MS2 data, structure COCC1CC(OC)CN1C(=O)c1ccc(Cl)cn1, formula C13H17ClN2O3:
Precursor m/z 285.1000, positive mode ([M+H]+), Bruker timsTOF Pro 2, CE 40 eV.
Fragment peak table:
# ≤ 5 %
126.0110, 203.0376, 76.0191, 221.0486
# 5–30 %
253.0748, 181.0171, 130.0062, 97.0656, 195.0324
# > 30 %
111.9955, 139.9905
Ion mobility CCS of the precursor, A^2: 160.9
